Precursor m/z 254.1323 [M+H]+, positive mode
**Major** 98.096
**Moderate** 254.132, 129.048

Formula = C12H19N3OS
Smiles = c1(C)nc(NC(=O)C2(CC)CCCN2)sc1C
Instrument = Orbitrap ID-X
Collision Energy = NCE 20%
